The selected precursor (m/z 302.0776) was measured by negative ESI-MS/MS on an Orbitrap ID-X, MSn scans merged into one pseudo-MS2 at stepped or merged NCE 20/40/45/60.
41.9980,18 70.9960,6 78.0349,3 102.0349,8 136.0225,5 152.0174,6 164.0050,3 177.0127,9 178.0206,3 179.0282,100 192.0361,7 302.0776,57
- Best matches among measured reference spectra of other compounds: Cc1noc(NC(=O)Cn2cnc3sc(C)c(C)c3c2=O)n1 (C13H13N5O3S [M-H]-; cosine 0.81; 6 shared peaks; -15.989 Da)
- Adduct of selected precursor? [M-H]-
- Which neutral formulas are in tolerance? C15H14FN3OS (+2.4 ppm), C8H22N3O3PS2 (+2.8 ppm), C14H19ClFNOS (-3.7 ppm), C13H16F2NO3P (+4.3 ppm); 20 CHNOPSFCl formulas within 5 ppm
- Molecular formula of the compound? C15H14FN3OS
- Translate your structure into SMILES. n1c(CNc2ccc(F)cc2)[nH]c(=O)c2c(C)c(C)sc12
